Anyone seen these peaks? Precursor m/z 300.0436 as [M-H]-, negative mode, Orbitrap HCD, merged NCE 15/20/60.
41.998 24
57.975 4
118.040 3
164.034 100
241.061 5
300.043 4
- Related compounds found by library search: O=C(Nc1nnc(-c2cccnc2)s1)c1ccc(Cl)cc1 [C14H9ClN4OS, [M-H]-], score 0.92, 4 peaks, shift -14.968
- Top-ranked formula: C14H11N3O3S
- Precursor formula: C14H10N3O3S-
- Key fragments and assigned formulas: 164.034 C8H6NO3-; 57.975 CNS-; 41.998 CNO-
- functional_groups: amide; benzene ring; pyridine
- Propose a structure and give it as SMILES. O=C(NC(=S)Nc1cccnc1)c1ccc2c(c1)OCO2
